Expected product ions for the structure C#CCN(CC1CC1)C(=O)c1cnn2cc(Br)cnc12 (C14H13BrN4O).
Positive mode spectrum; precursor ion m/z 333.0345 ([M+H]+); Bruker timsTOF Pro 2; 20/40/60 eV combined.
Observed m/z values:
223.9461   100 [C7H3BrN3O+], 195.9511   20 [C6H3BrN3+], 117.0328   13 [C8H5O+], 278.9878   7 [C10H8BrN4O+], 333.0349   5 [C14H14BrN4O+], 168.9399   5, 116.9341   4, 143.9448   3, 145.0281   3 [C7H3N3O+]
